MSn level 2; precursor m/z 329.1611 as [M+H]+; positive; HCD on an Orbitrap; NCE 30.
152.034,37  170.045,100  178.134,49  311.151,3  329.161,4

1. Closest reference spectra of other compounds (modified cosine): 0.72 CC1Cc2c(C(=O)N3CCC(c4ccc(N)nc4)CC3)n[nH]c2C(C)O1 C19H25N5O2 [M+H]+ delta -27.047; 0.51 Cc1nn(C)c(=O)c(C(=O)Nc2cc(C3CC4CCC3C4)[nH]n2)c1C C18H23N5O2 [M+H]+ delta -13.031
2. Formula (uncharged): C17H20N4O3
3. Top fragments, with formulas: 178.134 C10H16N3+, 152.034 C7H6NO3+
4. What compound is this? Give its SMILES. COc1cc[nH]c(=O)c1C(=O)Nc1cc(C2CC3CCC2C3)[nH]n1
